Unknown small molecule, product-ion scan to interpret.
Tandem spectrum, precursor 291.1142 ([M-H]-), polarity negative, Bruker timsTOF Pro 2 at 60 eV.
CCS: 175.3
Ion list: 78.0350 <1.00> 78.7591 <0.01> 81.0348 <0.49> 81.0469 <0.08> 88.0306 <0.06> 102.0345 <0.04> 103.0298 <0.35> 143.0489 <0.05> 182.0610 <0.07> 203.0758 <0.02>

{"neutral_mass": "292.1212", "fragments": "182.0610 C12H8NO-; 103.0298 C6H3N2-; 102.0345 C7H4N-; 88.0306 C7H4-; 81.0348 C5H5O-; 78.0350 C5H4N-", "formula": "C18H16N2O2", "rdbe": "12", "smiles": "Cc1cc(C(=O)NC(c2ccccc2)c2cccnc2)co1"}
